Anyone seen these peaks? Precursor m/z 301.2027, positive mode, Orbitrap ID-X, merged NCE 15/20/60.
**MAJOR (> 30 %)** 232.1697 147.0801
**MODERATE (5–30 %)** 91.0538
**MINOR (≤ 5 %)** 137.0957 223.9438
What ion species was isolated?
[M+H]+
Give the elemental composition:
C17H24N4O
Structure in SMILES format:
CCCc1ccc(C(=O)NC(Cn2ccnn2)C(C)C)cc1
